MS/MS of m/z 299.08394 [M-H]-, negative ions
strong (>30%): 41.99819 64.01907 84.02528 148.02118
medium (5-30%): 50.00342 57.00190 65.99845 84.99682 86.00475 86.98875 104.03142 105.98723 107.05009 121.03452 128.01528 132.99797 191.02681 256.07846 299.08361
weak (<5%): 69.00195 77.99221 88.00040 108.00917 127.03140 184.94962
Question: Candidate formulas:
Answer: C10H21ClN2O4S (+0.5 ppm), C16H13FN2O3 (+0.7 ppm), C12H12N8S (+2.2 ppm), C13H14F2N2O4 (-3.2 ppm), C12H17F4O2P (+3.3 ppm); 26 CHNOPSFCl formulas within 5 ppm
Question: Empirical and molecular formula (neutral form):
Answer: C13H14F2N2O4
Question: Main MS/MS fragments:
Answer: 148.02118 C5H4F2NO2-; 84.02528 C4H3FN-; 41.99819 CNO-
Question: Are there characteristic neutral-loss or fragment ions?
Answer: 41.99819 = cyanate
Question: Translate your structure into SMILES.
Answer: NC(=O)C(F)(F)C1(O)CN(C(=O)OCc2ccccc2)C1
Question: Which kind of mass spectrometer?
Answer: Orbitrap ID-X, MSn scans merged into one pseudo-MS2
Question: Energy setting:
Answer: NCE 15/20/40/60 merged
